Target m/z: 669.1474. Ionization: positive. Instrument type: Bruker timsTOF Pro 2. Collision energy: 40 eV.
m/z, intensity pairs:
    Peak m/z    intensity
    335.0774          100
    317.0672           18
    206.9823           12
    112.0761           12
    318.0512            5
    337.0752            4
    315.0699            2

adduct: [2M+H]+
neutral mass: 334.0696
precursor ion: C28H29Cl2F6N4O4+
formula: C14H14ClF3N2O2
rdbe: 7
smiles: CC1(CNC(=O)c2ccc(Cl)c(C(F)(F)F)c2)CCC(=O)N1
